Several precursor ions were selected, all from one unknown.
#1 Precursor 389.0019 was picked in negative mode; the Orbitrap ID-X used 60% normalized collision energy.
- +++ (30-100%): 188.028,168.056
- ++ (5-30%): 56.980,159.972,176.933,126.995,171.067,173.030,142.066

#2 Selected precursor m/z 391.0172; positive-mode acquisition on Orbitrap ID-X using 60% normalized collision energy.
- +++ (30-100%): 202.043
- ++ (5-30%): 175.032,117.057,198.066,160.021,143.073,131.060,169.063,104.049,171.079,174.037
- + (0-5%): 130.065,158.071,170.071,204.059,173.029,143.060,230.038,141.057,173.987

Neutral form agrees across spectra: 390.0092 from 389.0019 as [M-H]-; 390.0099 from 391.0172 as [M+H]+.
Formula: C17H12Cl2N4OS. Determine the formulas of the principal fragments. from the [M+H]+ precursor, 204.059 C10H10N3S+, 202.043 C10H8N3S+, 158.071 C9H8N3+. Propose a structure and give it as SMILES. O=C(CSc1ccc(-c2cccnc2)nn1)Nc1cc(Cl)ccc1Cl.
